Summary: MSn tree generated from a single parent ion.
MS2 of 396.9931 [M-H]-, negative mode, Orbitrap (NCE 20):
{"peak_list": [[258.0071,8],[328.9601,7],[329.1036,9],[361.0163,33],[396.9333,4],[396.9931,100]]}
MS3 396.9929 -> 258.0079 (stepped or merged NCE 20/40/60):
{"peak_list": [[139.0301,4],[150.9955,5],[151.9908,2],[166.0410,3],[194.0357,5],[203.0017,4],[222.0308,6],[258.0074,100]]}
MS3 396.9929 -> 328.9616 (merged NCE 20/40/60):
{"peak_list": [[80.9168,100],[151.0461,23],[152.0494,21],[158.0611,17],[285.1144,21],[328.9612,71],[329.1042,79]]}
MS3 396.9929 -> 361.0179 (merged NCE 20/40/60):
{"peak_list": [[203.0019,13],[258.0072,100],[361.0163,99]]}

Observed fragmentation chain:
C15H11Cl2N4O3S- -(ClH)-> C15H10ClN4O3S-
Q: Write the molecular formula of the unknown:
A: C15H12Cl2N4O3S
Q: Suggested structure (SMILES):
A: COCc1nnc(NC(=O)c2c(-c3c(Cl)cccc3Cl)noc2C)s1
